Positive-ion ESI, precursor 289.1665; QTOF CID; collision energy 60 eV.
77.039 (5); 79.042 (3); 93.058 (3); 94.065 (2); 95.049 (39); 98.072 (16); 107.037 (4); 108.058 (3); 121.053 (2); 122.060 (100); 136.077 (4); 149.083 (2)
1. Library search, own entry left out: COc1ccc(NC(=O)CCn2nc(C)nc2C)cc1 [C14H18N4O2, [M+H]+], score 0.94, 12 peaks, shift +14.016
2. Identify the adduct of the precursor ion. [M+H]+
3. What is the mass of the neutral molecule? 288.1586
4. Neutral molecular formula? C15H20N4O2
5. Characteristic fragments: 77.039 = phenyl
6. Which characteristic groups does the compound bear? amide, methoxy, benzene ring
7. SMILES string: COc1ccc(NC(=O)C(C)Cn2nc(C)nc2C)cc1
8. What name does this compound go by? 3-(3,5-dimethyl-1H-1,2,4-triazol-1-yl)-N-(4-methoxyphenyl)-2-methylpropanamide
